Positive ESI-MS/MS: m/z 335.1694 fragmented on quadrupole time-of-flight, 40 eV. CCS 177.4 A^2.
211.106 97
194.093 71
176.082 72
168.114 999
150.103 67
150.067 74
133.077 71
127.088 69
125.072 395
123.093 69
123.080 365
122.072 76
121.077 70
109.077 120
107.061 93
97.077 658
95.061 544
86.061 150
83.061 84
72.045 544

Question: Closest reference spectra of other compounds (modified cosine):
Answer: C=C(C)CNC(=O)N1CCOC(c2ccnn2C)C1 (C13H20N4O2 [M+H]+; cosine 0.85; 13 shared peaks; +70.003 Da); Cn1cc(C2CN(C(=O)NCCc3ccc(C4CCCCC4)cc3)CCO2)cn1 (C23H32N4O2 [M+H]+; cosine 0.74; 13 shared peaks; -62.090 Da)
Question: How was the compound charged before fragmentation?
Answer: [M+H]+
Question: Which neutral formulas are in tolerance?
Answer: C14H21F3N4O2 (+1.4 ppm), C17H20F2N4O (+4.8 ppm), C17H28F2S2 (+6.2 ppm), C9H24F2N6O3S (+6.8 ppm), C17H18N8 (-9.9 ppm); 38 CHNOPSFCl formulas within 10 ppm
Question: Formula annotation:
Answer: C14H21F3N4O2
Question: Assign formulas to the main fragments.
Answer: 211.106 C8H14F3N2O+; 194.093 C9H12N3O2+; 176.082 C9H10N3O+; 122.072 C6H8N3+; 97.077 C5H9N2+; 86.061 C4H8NO+; 83.061 C4H7N2+; 72.045 C3H6NO+
Question: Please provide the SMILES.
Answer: CC(C)C(NC(=O)N1CCOC(c2ccnn2C)C1)C(F)(F)F
